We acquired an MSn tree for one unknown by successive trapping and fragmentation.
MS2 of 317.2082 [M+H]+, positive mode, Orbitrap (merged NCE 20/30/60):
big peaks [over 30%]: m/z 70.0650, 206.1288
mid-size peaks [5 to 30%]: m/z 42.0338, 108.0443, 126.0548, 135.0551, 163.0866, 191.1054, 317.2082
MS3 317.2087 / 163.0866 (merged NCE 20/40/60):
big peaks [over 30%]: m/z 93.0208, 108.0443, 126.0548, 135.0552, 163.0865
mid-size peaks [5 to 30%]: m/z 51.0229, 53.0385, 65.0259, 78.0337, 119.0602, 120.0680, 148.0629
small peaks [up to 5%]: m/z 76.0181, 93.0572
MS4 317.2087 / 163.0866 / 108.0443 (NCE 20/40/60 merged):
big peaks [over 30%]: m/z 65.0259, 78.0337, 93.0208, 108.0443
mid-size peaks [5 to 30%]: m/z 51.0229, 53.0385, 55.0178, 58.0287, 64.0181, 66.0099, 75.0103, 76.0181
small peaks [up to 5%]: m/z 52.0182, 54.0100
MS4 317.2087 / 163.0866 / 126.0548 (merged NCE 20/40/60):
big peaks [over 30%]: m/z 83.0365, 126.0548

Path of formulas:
C16H25N6O+, minus C7H14N4 gives C9H11N2O+, minus C3H5N gives C6H6NO+
FORMULA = C16H24N6O
SMILES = CCn1c(C)nnc1CN1CCN(c2cncc(OC)c2)CC1
